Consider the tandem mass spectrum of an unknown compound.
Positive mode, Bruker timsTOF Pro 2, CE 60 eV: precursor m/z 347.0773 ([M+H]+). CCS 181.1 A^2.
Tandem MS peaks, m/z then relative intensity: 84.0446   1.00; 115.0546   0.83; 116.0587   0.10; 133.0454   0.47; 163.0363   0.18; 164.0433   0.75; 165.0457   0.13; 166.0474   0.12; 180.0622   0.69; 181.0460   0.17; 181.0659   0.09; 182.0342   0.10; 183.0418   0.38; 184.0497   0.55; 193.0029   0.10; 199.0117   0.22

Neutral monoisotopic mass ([M+H]+): 347.0773 - 1.0073 = 346.0700 Da
Of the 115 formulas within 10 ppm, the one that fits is C15H14ClF3N2O2 (+1.3 ppm, RDBE 8).
Here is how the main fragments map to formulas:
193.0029 C8H5ClF3+, loss of C7H10N2O2
184.0497 C10H7F3+, loss of C5H8ClN2O2
183.0418 C10H6F3+, loss of C5H9ClN2O2
180.0622 C10H8F2N+, loss of C5H7ClFNO2
164.0433 C10H6F2+, loss of C5H9ClFN2O2
115.0546 C9H7+, loss of C6H8ClF3N2O2
84.0446 C4H6NO+, loss of C11H9ClF3NO
Output: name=(2R)-N-{1-[2-chloro-5-(trifluoromethyl)phenyl]cyclopropyl}-5-oxopyrrolidine-2-carboxamide; formula=C15H14ClF3N2O2; smiles=O=C1CCC(C(=O)NC2(c3cc(C(F)(F)F)ccc3Cl)CC2)N1
Stereo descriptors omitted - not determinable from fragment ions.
